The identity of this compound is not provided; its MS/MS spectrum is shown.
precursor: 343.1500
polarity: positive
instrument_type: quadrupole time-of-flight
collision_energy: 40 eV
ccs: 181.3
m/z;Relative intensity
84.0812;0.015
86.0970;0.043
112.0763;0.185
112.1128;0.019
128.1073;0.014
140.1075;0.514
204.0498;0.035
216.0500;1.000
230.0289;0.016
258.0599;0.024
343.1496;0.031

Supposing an [M+H]+ ion, M works out to 343.1500 - 1.0073 = 342.1427 Da.
Formula: C14H17F3N6O, +3.3 ppm, RDBE 8 (one of 63 candidates at 10 ppm).
Fragment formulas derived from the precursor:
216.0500 C7H5F3N5+, loss of C7H13NO
204.0498 C6H5F3N5+, loss of C8H13NO
140.1075 C8H14NO+, loss of C6H4F3N5
112.0763 C6H10NO+, loss of C8H8F3N5
86.0970 C5H12N+, loss of C9H6F3N5O
Interpreted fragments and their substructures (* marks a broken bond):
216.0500 *CNc1cc(C(F)(F)F)nc2ncnn12
204.0498 *Nc1cc(C(F)(F)F)nc2ncnn12
140.1075 *CCC(=O)N1CCCCC1
112.0763 *C(=O)N1CCCCC1
Verdict: O=C(CCNc1cc(C(F)(F)F)nc2ncnn12)N1CCCCC1 (formula C14H17F3N6O).
